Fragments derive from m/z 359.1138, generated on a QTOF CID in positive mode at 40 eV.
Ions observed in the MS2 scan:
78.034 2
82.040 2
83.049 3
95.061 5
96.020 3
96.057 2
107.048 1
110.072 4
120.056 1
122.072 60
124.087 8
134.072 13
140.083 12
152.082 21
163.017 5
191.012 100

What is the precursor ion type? [M+H]+. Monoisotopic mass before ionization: 358.1053. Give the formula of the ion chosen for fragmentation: C15H15F4N4O2+. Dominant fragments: 163.017 C7H3F4+, 152.082 C7H10N3O+, 124.087 C6H10N3+, 110.072 C5H8N3+, 83.049 C5H7O+. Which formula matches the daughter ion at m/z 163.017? C7H3F4+. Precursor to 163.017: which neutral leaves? C8H12N4O2. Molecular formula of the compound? C15H14F4N4O2. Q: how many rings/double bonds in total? 9. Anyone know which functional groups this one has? amide; benzene ring; trifluoromethyl; aryl fluoride. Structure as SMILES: O=C(NCC1CCOC1c1ncn[nH]1)c1ccc(F)c(C(F)(F)F)c1. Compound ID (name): 4-fluoro-N-{[(2S,3S)-2-(1H-1,2,4-triazol-5-yl)oxolan-3-yl]methyl}-3-(trifluoromethyl)benzamide.
